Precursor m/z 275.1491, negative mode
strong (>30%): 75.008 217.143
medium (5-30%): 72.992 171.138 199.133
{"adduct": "[M-H]-", "candidate_formulas": "C12H19F3N4 (+0.7 ppm), C14H25FO2S (+1.6 ppm), C13H24O6 (-3.3 ppm), C9H20F4N4O (-3.4 ppm); 5 CHNOPSFCl formulas within 5 ppm", "formula": "C13H24O6", "fragments": "217.143 C11H21O4-; 199.133 C11H19O3-; 75.008 C2H3O3-", "smiles": "O=C(O)COCCCCCCCCCOCC(=O)O", "instrument": "Orbitrap ID-X", "collision_energy": "60% (normalized)"}
